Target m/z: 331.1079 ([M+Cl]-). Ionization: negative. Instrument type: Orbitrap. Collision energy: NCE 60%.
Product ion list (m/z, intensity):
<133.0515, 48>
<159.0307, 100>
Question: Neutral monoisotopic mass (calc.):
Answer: 296.1386
Question: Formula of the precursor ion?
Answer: C15H16ClN6O-
Question: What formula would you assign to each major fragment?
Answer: 159.0307 C7H3N4O-; 133.0515 C6H5N4-
Question: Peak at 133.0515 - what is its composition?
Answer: C6H5N4-
Question: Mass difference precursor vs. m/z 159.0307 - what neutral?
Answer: C8H13ClN2
Question: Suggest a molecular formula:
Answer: C15H16N6O
Question: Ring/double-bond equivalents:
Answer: 11
Question: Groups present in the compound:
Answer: amide, pyridine, pyrazole
Question: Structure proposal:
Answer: n1c2c(c(C(=O)Nc3ccc4ncnn4c3)n1C)CCCC2
